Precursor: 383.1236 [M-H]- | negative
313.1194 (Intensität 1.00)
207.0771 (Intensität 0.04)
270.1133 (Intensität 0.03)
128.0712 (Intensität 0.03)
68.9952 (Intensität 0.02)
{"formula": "C18H19F3N2O4", "fragments": "313.1194 C17H17N2O4-, 270.1133 C16H16NO3-, 207.0771 C10H11N2O3-", "smiles": "C1CC(c2nc(C(=O)NCC(O)(c3ccccc3)C(F)(F)F)co2)CCO1", "instrument": "Orbitrap ID-X", "collision_energy": "NCE 20%"}
